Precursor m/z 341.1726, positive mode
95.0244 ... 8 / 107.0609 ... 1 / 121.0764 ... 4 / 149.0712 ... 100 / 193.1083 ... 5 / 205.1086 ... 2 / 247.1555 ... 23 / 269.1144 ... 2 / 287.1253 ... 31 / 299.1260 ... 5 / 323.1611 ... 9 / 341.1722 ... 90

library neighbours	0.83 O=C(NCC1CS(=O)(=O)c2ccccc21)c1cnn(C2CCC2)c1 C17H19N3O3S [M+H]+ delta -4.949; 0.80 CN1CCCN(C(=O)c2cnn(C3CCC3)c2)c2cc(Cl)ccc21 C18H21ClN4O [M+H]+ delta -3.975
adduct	[M+H]+
neutral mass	340.1648
formula	C17H20N6O2
precursor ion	C17H21N6O2+
fragments	323.1611 C17H19N6O+, 299.1260 C14H15N6O2+, 287.1253 C13H15N6O2+, 193.1083 C9H13N4O+, 149.0712 C8H9N2O+, 121.0764 C7H9N2+, 95.0244 C4H3N2O+
smiles	C(=O)(Nc1n[nH]c2cc(C)n(CC)c(=O)c12)c1ccnn1C1CCC1
instrument	Bruker timsTOF Pro 2
collision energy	20 eV
ccs	183.7
